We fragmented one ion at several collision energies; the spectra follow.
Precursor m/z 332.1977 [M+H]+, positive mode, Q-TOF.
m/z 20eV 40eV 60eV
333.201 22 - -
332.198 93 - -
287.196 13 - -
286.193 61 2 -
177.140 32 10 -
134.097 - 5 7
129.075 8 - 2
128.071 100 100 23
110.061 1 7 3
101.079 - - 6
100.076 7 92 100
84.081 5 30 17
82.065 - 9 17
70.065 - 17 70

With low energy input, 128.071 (C6H10NO2+) is the prominent product ion; with high energy input, 100.076 (C5H10NO+) is.
FRAGMENTS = 286.193 C17H24N3O+; 177.140 C11H17N2+; 128.071 C6H10NO2+; 100.076 C5H10NO+; 84.081 C5H10N+; 82.065 C5H8N+; 70.065 C4H8N+
FORMULA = C18H25N3O3
SMILES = Cc1cccc(N2CCN(C(=O)CN3CCCC3C(=O)O)CC2)c1
